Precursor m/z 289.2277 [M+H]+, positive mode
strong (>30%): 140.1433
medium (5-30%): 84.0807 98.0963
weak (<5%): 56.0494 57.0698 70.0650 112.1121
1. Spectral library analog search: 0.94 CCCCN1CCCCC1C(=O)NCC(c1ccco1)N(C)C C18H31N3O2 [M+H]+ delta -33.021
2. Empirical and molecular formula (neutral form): C18H28N2O
3. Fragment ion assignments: 140.1433 C9H18N+, 98.0963 C6H12N+, 84.0807 C5H10N+, 57.0698 C4H9+, 56.0494 C3H6N+
4. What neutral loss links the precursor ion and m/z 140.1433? C9H11NO
5. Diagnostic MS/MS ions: 84.0807 = tetrahydropyridinium (piperidine type); 57.0698 = butyl cation
6. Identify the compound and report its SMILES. c1ccc(C)c(NC(=O)C2CCCCN2CCCC)c1C
7. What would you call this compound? Levobupivacaine
8. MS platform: Orbitrap ID-X
9. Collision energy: NCE 60%
